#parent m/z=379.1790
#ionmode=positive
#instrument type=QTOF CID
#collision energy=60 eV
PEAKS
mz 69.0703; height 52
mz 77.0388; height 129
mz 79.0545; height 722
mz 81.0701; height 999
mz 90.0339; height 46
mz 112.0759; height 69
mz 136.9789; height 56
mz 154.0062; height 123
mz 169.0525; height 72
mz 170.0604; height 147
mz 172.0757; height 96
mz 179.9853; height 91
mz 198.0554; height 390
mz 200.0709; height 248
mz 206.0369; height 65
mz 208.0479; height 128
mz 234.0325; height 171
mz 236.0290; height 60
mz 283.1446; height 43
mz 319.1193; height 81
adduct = [M+H]+
neutral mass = 378.1710
candidate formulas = C20H27ClN2O3 (+1.9 ppm), C13H24ClFN8O2 (+5.9 ppm), C17H27FO8 (+7.2 ppm), C11H20F2N10O3 (+7.8 ppm), C24H27O2P (-8.3 ppm); 84 CHNOPSFCl formulas within 10 ppm
formula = C20H27ClN2O3
precursor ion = C20H28ClN2O3+
fragments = 198.0554 C12H8NO2+; 81.0701 C6H9+; 79.0545 C6H7+
smiles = C(CC1(C(=O)Nc2cc(C(=O)N3CCCCC3)ccc2Cl)CCC1)OC
name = N-[2-chloro-5-(piperidine-1-carbonyl)phenyl]-1-(2-methoxyethyl)cyclobutane-1-carboxamide
